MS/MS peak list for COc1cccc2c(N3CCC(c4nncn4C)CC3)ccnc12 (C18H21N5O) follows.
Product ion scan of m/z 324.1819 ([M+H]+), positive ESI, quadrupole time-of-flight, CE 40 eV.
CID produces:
110.072 [100] = C5H8N3+
124.087 [15] = C6H10N3+
150.103 [54] = C8H12N3+
172.076 [11] = C11H10NO+
185.073 [16] = C11H9N2O+
186.078 [8]
187.087 [10] = C11H11N2O+
199.087 [17] = C12H11N2O+
200.095 [18]
226.111 [14]
240.102 [13]
324.183 [89] = C18H22N5O+
Collision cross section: 174.6
